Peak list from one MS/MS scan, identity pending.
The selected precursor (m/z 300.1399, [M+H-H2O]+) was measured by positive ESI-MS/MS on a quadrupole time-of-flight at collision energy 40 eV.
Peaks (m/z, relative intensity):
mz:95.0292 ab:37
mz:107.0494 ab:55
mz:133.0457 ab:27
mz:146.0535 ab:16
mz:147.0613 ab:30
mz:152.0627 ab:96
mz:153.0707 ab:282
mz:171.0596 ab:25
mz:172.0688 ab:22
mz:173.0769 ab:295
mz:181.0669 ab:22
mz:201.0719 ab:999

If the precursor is [M+H-H2O]+, then M = 300.1399 + 17.0033 = 317.1432 Da.
Only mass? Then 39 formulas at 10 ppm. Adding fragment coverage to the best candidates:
C18H20FNO3 +1.5 ppm, 99%
C12H21FN5O2P +4.7 ppm, 99%
C11H17F2N7O2 +6.3 ppm, 98%
Equal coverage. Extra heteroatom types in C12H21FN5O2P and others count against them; C18H20FNO3 stands (+1.5 ppm, RDBE 9).
Major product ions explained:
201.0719 C13H10FO+, loss of C5H9NO
173.0769 C12H10F+, loss of C6H9NO2
107.0494 C7H7O+, loss of C11H12FNO; hydroxybenzyl
95.0292 C6H4F+, loss of C12H15NO2
The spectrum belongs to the C18H20FNO3 compound CC(O)CCC(=O)NCc1ccc(Oc2ccc(F)cc2)cc1.
